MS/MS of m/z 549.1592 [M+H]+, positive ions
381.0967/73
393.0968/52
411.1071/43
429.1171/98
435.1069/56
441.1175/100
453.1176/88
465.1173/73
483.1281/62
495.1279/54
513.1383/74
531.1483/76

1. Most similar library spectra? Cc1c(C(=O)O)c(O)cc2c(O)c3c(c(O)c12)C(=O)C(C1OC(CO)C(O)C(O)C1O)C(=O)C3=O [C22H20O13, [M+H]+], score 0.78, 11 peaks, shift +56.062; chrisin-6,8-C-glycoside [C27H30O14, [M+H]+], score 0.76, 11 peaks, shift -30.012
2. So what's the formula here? C26H28O13
3. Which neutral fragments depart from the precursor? H2O (water) to 531.1483, H4O2 (two waters) to 513.1383
4. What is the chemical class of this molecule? Flavonoids / Flavonoid glycosides
5. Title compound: Chrysin 6-C-glucoside 8-C-arabinoside
6. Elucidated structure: C1(O)C(O)C(CO)OC(c2c(O)c(C3OCC(O)C(O)C3O)c3oc(-c4ccccc4)cc(=O)c3c2O)C1O
7. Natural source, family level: Lamiaceae
8. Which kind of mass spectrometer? Orbitrap ID-X
9. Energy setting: NCE 20%
